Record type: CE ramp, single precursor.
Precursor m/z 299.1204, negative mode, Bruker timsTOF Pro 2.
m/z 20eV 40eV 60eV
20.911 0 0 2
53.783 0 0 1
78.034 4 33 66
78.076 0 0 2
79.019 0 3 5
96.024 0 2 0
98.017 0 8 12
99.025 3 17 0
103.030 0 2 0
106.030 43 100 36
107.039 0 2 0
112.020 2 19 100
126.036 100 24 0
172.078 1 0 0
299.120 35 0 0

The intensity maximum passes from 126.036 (C6H5FNO-) at low energy to 112.020 (C5H3FNO-) at high energy.
1. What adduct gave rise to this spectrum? [M-H]-
2. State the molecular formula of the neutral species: C17H17FN2O2
3. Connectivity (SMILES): O=C(Cn1cc(F)ccc1=O)NC(c1ccccc1)C1CC1
4. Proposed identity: N-[cyclopropyl(phenyl)methyl]-2-(5-fluoro-2-oxo-1,2-dihydropyridin-1-yl)acetamide
